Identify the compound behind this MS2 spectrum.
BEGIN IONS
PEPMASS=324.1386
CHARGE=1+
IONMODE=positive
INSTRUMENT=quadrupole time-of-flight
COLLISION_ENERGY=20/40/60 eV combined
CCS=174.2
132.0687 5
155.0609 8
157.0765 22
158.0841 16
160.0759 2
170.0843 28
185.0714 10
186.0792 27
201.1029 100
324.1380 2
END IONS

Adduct [M+H]+ -> M = 324.1386 - 1.0073 = 323.1313 Da
Mass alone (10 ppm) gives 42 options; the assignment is C15H21N3O3S, error +3.0 ppm, RDBE 7.
Assigned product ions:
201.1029 C12H13N2O+, loss of C3H9NO2S
186.0792 C11H10N2O+, loss of C4H12NO2S
185.0714 C11H9N2O+, loss of C4H13NO2S
158.0841 C10H10N2+, loss of C5H12NO3S
157.0765 C10H9N2+, loss of C5H13NO3S
Formula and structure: C15H21N3O3S; CCCS(=O)(=O)NC(c1ccc(OC)cc1)c1nccn1C
